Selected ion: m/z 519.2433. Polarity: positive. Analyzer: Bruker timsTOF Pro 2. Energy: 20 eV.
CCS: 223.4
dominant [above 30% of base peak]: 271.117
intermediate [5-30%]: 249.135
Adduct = [2M+Na]+
Formula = C12H16N4O2
